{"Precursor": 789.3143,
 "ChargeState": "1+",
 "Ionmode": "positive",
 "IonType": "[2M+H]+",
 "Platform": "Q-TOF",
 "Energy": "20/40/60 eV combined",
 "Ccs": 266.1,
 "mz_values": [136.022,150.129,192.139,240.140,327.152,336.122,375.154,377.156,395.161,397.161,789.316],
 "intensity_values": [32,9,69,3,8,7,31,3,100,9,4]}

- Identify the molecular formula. C20H24F2N2O2S
- Fragment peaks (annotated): 327.152 C19H23N2OS+
- Can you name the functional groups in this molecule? amide; thioether; benzene ring
- Translate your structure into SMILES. CC(=O)NC12CC3CC(C1)CC(C(=O)Nc1ccccc1SC(F)F)(C3)C2
